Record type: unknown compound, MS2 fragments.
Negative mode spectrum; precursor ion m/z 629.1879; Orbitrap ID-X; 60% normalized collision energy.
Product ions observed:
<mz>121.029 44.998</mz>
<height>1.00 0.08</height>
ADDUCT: [M+HCOO]-
NEUTRAL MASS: 584.1894
FORMULA: C30H32O12
SMILES: CC12CC(O)C3CC1(OC1OC(COC(=O)c4ccccc4)C(O)C(O)C1O)C3(COC(=O)c1ccccc1)C(=O)O2
NAME: Benzoylalbiflorin
